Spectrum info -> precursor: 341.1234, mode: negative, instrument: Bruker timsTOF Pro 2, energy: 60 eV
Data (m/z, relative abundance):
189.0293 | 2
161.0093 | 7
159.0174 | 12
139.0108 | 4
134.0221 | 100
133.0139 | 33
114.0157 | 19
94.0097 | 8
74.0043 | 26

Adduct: [M-H]-
Neutral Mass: 342.1304
Formula: C15H17F3N4O2
Smiles: c1c(C(=O)NCC2CCOC2c2nccn2C)c[nH]c1C(F)(F)F
